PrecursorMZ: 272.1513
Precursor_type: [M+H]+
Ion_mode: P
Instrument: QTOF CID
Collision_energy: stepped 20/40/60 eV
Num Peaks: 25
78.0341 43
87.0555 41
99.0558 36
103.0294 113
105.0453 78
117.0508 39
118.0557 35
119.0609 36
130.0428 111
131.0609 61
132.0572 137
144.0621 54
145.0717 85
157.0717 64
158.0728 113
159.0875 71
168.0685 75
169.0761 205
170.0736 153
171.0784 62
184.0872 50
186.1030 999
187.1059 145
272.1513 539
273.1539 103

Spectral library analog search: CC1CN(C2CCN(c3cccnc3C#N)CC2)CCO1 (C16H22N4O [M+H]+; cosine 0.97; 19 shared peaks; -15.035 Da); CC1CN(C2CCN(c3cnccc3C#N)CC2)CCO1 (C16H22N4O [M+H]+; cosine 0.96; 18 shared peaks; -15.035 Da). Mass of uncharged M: 271.1433. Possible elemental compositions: C6H19ClFN9 (+1.6 ppm), C14H17N5O (+2.6 ppm), C9H17F4N5 (+7.4 ppm), C11H23F2NO2S (+8.4 ppm); 14 CHNOPSFCl formulas within 10 ppm. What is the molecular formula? C14H17N5O. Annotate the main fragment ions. 186.1030 C11H12N3+; 170.0736 C10H8N3+; 169.0761 C11H9N2+; 168.0685 C11H8N2+; 158.0728 C9H8N3+; 132.0572 C7H6N3+; 105.0453 C6H5N2+; 103.0294 C6H3N2+. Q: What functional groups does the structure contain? nitrile, urea, pyridine, piperidine. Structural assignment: C1(N2CCNC2=O)CCCN(c2cccnc2C#N)C1.
